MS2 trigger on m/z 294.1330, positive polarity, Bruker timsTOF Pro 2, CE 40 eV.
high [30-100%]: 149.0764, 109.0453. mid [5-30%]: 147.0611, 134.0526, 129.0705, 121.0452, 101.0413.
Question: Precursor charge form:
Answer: [M+H-H2O]+
Question: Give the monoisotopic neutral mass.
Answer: 311.1355
Question: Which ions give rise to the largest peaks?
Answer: 149.0764 C10H10F+; 147.0611 C10H8F+; 134.0526 C9H7F+; 121.0452 C8H6F+; 109.0453 C7H6F+
Question: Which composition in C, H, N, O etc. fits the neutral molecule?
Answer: C16H22FNO2S
Question: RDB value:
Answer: 6
Question: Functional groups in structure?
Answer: amide, alcohol, thioether, benzene ring, aryl fluoride
Question: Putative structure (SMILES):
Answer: N(CC(C)(O)CSC)C(=O)C1(c2cccc(F)c2)CCC1
